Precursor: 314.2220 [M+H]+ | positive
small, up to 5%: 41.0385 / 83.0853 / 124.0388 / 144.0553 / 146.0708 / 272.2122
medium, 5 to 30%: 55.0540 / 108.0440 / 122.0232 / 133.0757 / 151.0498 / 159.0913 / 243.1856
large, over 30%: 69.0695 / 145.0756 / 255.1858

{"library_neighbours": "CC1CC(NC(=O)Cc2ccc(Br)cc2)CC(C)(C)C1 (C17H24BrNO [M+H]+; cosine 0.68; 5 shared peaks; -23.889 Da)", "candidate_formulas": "C9H25F2N9O (-0.9 ppm), C19H27N3O (-2.2 ppm), C12H24FN9 (+2.7 ppm), C11H29ClFN7 (-3.1 ppm); 5 CHNOPSFCl formulas within 5 ppm", "formula": "C19H27N3O", "smiles": "CC(=O)NCCc1nc2ccccc2n1CCC1CCCCC1", "instrument": "Orbitrap ID-X", "collision_energy": "60% (normalized)"}
